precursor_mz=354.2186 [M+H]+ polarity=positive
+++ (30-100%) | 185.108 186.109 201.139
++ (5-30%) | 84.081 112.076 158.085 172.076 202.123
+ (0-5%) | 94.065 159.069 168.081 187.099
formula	C21H27N3O2
fragments	201.139 C13H17N2+; 185.108 C12H13N2+; 168.081 C12H10N+; 158.085 C10H10N2+; 112.076 C6H10NO+; 94.065 C6H8N+; 84.081 C5H10N+
name	1-acetyl-N-[2-methyl-3-(propan-2-yl)quinolin-4-yl]piperidine-4-carboxamide
smiles	CC(=O)N1CCC(C(=O)Nc2c(C(C)C)c(C)nc3ccccc23)CC1
instrument	Bruker timsTOF Pro 2
collision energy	60 eV
ccs	189.7
